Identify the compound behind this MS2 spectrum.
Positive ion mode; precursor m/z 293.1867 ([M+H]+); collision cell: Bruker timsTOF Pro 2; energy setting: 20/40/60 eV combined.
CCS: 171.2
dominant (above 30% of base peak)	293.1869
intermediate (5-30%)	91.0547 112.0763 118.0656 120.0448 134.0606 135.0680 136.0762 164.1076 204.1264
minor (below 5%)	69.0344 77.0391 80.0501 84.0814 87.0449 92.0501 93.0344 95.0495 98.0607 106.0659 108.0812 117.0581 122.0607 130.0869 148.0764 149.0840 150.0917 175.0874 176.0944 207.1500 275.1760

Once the [M+H]+ adduct is accounted for, M = 293.1867 - 1.0073 = 292.1794 Da.
Neutral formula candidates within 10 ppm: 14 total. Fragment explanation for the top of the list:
C16H24N2O3 +2.5 ppm, 91%
C10H25N6O2P +6.0 ppm, 33%
C9H21FN8O2 +7.8 ppm, 40%
Fragment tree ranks C16H24N2O3 first (+2.5 ppm, RDBE 6).
Breaking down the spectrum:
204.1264 C12H16N2O+, loss of C4H9O2
164.1076 C10H14NO+, loss of C6H11NO2
136.0762 C8H10NO+, loss of C8H15NO2
134.0606 C8H8NO+, loss of C8H17NO2
120.0448 C7H6NO+, loss of C9H19NO2
118.0656 C8H8N+, loss of C8H17NO3
112.0763 C6H10NO+, loss of C10H15NO2
Fragment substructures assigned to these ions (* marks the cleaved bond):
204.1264 *N1CCN(c2ccccc2OCC)CC1
136.0762 *N(*)c1ccccc1OCC
134.0606 *N(*)c1ccccc1OCC
Everything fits 4-[4-(2-ethoxyphenyl)piperazin-1-yl]butanoic acid, C16H24N2O3, SMILES CCOc1ccccc1N1CCN(CCCC(=O)O)CC1.
